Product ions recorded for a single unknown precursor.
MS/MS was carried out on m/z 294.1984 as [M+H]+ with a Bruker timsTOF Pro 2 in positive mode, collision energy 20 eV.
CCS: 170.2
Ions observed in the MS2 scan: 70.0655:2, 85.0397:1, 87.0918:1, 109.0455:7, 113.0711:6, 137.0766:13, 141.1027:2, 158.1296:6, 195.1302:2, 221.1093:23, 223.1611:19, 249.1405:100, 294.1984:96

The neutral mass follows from [M+H]+ as 294.1984 - 1.0073 = 293.1911 Da.
10 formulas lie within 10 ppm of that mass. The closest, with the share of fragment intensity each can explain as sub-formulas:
C18H28ClN +0.3 ppm, 68%
C16H24FN3O +2.7 ppm, 100%
C11H27N5O2S +8.8 ppm, 21%
m/z 223.1611 is explained by C16H24FN3O as C13H20FN2+; no subformula of C18H28ClN matches it.
Chosen: C16H24FN3O. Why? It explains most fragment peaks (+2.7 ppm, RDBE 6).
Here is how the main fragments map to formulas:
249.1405 C14H18FN2O+, loss of dimethylamine or ethylamine (C2H7N)
223.1611 C13H20FN2+, loss of C3H5NO
221.1093 C12H14FN2O+, loss of C4H11N
158.1296 C7H16N3O+, loss of C9H9F
137.0766 C9H10F+, loss of C7H15N3O
113.0711 C5H9N2O+, loss of C11H16FN
109.0455 C7H6F+, loss of C9H19N3O; fluorobenzyl
Fragmentation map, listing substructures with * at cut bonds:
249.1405 *C(=O)N1CCC(NCC(C)c2ccc(F)cc2)C1
223.1611 *N1CCC(NCC(C)c2ccc(F)cc2)C1
158.1296 *NC1CCN(C(=O)NCC)C1
137.0766 *CC(C)c1ccc(F)cc1
With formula C16H24FN3O, the structure that explains the spectrum is CCNC(=O)N1CCC(NCC(C)c2ccc(F)cc2)C1.
